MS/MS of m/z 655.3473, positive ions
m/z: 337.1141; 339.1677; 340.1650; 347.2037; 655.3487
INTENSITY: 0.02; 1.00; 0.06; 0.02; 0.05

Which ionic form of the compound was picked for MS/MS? [2M+Na]+
Determine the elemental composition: C18H24N2O3
MS2 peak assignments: 339.1677 C18H24N2NaO3+
Instrument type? Bruker timsTOF Pro 2
Which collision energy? 20 eV
CCS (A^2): 268.1
